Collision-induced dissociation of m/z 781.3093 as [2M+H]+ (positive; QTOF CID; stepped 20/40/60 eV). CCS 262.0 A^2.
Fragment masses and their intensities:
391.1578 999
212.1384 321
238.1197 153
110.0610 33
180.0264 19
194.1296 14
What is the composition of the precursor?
C38H41F4N8O6+
Which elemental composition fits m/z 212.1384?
C10H18N3O2+
Formula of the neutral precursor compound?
C19H20F2N4O3
Which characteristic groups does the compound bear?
amide; secondary amine; carbamate; benzene ring; indole; piperidine; pyrrolidine
Structure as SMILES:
O=C(c1cc2c(F)c(F)ccc2[nH]1)N1CCC(N2C(=O)OC3CNCC32)CC1
